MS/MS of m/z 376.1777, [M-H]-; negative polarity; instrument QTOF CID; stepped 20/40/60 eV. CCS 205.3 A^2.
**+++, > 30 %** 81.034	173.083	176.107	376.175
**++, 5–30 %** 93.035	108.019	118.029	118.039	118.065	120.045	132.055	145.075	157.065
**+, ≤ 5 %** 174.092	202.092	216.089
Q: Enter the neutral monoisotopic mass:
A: 377.1852
Q: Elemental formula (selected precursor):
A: C21H22N5O2-
Q: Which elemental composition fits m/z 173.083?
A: C9H9N4-
Q: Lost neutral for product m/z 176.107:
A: C10H8N4O
Q: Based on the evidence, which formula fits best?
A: C21H23N5O2
Q: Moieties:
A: urea; benzene ring; pyridine; pyrazole
Q: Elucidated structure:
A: CC1(C)CC(NC(=O)Nc2ccn(Cc3ccncc3)n2)c2ccccc2O1
